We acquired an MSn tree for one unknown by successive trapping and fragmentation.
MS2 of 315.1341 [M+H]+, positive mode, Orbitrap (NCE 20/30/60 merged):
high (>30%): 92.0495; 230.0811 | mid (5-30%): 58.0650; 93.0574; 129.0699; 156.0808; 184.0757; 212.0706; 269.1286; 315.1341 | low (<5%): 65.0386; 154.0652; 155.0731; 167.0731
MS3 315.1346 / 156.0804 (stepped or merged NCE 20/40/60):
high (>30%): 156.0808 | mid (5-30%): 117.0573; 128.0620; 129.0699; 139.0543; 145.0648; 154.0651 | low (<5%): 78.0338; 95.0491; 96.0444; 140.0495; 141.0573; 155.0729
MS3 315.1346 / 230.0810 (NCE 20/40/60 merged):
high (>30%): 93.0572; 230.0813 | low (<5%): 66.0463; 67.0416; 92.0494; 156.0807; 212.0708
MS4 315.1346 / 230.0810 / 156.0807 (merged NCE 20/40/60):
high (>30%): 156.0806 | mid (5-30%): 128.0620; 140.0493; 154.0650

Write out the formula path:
C17H19N2O4+, minus C6H9NO4 gives C11H10N+
Formula: C17H18N2O4
Smiles: CC(C)(NC(=O)c1cccc(OCc2cccnc2)c1)C(=O)O
